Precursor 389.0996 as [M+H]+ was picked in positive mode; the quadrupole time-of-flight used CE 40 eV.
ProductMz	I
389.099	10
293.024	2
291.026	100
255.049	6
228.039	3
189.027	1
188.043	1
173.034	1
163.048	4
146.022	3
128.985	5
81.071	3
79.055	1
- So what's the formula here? C16H16ClF3N4O2
- Compound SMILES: O=c1c(Cl)c(NC2CCC(O)CC2)cnn1-c1ccc(C(F)(F)F)cn1
